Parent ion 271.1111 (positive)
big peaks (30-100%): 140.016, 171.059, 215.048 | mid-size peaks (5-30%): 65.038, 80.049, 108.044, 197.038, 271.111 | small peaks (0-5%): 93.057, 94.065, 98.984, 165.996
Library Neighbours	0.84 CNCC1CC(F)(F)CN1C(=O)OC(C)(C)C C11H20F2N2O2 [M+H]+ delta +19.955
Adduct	[M+H]+
Neutral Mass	270.1038
Formula	C12H18N2O3S
Precursor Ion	C12H19N2O3S+
Neutral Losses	C4H8 (butene) to 215.048, C5H8O2 (a Boc group, as isobutene + CO2) to 171.059
Groups	carbamate; benzene ring
Smiles	CC(C)(C)OC(=O)Nc1ccc(S(C)(=N)=O)cc1
Instrument	Orbitrap ID-X, MSn scans merged into one pseudo-MS2
Collision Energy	merged NCE 15/20/30/40/60
